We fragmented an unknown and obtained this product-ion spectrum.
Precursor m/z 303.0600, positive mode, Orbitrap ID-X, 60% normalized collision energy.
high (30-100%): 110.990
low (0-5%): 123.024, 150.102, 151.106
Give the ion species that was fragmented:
[M+H]+
Top-ranked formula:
C15H11FN2O2S
Can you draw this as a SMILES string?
O=C(NCc1cc(-c2ccccc2F)on1)c1cccs1
